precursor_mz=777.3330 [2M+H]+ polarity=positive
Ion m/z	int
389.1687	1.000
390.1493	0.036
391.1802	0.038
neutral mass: 388.1610
formula: C18H23F3N2O4
instrument: Bruker timsTOF Pro 2
collision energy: 20 eV
ccs: 260.8
